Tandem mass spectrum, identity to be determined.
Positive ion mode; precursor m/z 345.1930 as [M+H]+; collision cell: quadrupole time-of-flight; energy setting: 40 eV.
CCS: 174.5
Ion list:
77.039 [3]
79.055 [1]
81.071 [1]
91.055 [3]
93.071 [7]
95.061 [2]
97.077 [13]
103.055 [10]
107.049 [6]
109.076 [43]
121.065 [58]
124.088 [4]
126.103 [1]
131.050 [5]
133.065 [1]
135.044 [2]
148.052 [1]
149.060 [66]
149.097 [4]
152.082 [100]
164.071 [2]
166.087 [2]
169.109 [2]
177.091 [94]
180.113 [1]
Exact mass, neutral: 344.1848
Label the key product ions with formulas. 177.091 C11H13O2+, 152.082 C7H10N3O+, 149.060 C9H9O2+, 121.065 C8H9O+, 109.076 C6H9N2+, 103.055 C8H7+, 97.077 C5H9N2+, 93.071 C7H9+
Fragment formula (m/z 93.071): C7H9+
Product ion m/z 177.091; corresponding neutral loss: C7H12N4O
Formula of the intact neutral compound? C18H24N4O3
Compound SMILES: C1COc2ccc(OCC)cc2C1NC(=O)NCc1cc(C)nn1C
Structure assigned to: 3-[(1,3-dimethyl-1H-pyrazol-5-yl)methyl]-1-(6-ethoxy-3,4-dihydro-2H-1-benzopyran-4-yl)urea
